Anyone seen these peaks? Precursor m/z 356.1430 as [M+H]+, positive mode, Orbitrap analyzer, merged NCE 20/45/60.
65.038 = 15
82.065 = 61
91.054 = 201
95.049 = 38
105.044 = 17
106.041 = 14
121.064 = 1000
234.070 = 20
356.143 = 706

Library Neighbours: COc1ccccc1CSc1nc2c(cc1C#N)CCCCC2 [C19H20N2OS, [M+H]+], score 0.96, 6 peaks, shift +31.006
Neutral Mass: 355.1354
Formula: C19H21N3O2S
Fragments: 121.064 C8H9O+, 91.054 C7H7+, 82.065 C5H8N+
Groups: methoxy, tertiary amine, benzene ring, piperidine, thiophene
Smiles: COc1cccc(CN2CCC(c3nnc(-c4ccsc4)o3)CC2)c1
